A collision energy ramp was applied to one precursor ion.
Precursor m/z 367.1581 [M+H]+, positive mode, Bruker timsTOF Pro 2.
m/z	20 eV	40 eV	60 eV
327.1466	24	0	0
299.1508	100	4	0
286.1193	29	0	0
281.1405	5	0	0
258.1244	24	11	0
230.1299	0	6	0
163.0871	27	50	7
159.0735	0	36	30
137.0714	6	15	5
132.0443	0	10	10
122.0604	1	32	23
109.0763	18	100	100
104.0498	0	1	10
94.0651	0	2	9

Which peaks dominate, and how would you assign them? 327.1466 C17H19N4O3+, 286.1193 C15H16N3O3+, 163.0871 C9H11N2O+, 159.0735 C7H9F2N2+, 137.0714 C7H9N2O+, 132.0443 C8H6NO+, 122.0604 C7H8NO+, 109.0763 C6H9N2+. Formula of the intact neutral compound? C17H20F2N4O3. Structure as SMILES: C(=O)(COc1cccc(NC(=O)Cc2c(C)nn(C(F)F)c2C)c1)NC.
